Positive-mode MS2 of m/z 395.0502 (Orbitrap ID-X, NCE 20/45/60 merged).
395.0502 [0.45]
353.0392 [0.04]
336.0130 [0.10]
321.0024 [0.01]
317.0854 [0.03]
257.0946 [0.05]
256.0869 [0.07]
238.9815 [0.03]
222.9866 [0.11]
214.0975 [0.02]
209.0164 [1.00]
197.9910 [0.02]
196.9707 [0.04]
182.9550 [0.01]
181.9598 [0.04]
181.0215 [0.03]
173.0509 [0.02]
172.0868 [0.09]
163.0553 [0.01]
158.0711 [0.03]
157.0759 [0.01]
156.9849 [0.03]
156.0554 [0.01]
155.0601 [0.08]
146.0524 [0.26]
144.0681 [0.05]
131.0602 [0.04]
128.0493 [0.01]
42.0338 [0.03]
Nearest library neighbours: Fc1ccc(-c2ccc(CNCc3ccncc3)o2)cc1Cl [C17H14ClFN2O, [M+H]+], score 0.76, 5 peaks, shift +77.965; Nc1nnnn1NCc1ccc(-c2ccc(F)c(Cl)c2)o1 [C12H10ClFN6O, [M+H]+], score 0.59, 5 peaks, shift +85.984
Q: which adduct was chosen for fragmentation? [M+H]+
Determine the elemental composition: C19H15BrN4O
Propose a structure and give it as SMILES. CC(=O)N1N=C(c2ccc(Br)cc2)CC1c1ccc2nccnc2c1
